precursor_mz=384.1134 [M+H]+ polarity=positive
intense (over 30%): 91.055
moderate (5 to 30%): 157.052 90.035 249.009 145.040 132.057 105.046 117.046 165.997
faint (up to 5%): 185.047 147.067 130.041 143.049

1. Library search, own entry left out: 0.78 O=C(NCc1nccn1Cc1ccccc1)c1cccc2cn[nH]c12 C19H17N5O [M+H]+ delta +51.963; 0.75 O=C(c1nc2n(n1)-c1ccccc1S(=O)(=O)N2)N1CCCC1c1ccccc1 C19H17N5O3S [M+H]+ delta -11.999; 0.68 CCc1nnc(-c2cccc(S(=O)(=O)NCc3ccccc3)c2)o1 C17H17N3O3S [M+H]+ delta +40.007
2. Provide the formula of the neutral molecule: C18H17N5O3S
3. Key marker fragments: 91.055 = benzyl/tropylium
4. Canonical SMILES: CC(CNC(=O)c1nc2n(n1)-c1ccccc1S(=O)(=O)N2)c1ccccc1
5. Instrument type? Bruker timsTOF Pro 2
6. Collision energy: 60 eV
7. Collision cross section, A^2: 189.9
